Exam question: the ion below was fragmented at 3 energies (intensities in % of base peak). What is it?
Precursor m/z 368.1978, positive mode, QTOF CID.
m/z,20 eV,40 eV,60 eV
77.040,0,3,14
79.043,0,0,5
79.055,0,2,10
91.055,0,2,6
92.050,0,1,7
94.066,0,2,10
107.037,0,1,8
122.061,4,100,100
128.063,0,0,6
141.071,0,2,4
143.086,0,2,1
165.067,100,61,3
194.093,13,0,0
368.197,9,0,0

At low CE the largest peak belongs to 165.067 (C8H9N2O2+); by high CE, 122.061 (C7H8NO+) is largest.
{"adduct": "[M+H]+", "fragments": "194.093 C9H12N3O2+, 165.067 C8H9N2O2+, 122.061 C7H8NO+, 94.066 C6H8N+, 79.055 C6H7+, 77.040 C6H5+", "formula": "C21H25N3O3", "smiles": "COc1cccc(CNC(=O)N2CC3(CCOCC3)C2c2ccccc2)n1"}
